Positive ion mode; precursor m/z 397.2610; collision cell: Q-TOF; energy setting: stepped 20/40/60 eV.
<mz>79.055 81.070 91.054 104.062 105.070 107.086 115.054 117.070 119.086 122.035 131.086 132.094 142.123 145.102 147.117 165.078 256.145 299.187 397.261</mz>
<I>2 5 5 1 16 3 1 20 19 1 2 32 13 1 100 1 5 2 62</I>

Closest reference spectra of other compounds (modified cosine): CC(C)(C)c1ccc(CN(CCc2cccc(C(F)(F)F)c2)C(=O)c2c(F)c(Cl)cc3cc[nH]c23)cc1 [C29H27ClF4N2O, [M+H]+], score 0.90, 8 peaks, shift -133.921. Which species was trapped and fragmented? [M+H]+. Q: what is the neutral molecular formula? C23H32N4O2. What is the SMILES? CC(C)(C)c1ccc(Cn2nccc2NC(=O)N2CCOCC3(CCC3)C2)cc1.
